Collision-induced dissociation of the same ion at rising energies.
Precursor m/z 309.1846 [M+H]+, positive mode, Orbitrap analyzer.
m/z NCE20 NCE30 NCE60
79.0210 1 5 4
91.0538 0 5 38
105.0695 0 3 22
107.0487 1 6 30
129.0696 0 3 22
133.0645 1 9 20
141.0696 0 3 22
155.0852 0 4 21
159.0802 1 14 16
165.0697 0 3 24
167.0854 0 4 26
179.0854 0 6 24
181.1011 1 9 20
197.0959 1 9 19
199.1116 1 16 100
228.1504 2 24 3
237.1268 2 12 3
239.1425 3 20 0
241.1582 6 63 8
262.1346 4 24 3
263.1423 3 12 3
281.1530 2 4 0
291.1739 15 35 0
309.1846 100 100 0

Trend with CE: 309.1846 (C21H25O2+) dominant early, 199.1116 (C14H15O+) dominant late.
- Empirical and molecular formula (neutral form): C21H24O2
- What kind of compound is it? Lipids and lipid-like molecules > Steroids and steroid derivatives > Estrane steroids
- Which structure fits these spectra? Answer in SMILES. C12(CC)C=CC3=C4CCC(=O)C=C4CCC3C1CCC2(O)C#C
- Compound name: Gestrinone
